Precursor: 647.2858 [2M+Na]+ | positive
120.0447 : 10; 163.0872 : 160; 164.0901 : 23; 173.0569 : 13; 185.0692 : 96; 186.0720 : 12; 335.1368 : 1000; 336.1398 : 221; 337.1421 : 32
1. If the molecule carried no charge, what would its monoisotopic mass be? 312.1474
2. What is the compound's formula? C18H20N2O3
3. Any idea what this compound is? N-{4-[(2-hydroxyethyl)carbamoyl]phenyl}-2,5-dimethylbenzamide
4. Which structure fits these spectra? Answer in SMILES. Cc1ccc(C)c(C(=O)Nc2ccc(C(=O)NCCO)cc2)c1
5. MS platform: Bruker timsTOF Pro 2
6. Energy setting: stepped 20/40/60 eV
7. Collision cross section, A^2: 260.5
